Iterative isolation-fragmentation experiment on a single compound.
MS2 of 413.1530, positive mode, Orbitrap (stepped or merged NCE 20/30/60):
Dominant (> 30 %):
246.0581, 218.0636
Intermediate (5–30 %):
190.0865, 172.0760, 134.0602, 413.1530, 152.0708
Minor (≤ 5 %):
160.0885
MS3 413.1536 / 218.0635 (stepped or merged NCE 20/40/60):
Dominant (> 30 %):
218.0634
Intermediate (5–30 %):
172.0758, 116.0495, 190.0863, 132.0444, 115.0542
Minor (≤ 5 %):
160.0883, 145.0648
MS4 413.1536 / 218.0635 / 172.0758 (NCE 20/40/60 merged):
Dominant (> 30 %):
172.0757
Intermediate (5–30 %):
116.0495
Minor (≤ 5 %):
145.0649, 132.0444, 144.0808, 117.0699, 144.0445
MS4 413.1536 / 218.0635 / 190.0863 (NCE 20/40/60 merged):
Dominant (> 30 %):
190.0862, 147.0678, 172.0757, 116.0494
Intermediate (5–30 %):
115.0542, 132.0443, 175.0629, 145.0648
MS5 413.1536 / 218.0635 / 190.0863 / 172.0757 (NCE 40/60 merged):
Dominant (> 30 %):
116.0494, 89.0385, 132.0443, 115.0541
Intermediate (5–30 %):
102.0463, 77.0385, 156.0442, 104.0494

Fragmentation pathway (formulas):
C22H25N2O4S+, minus C10H13NO3 gives C12H12NOS+, minus CH2S gives C11H10NO+
{"adduct": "[M+H]+", "formula": "C22H24N2O4S", "smiles": "CCOC(=O)c1c(C)[nH]c(C(=O)CSc2cc(C)c3ccc(OC)cc3n2)c1C", "name": "ethyl 5-{[(7-methoxy-4-methyl-2-quinolinyl)sulfanyl]acetyl}-2,4-dimethyl-1H-pyrrole-3-carboxylate"}
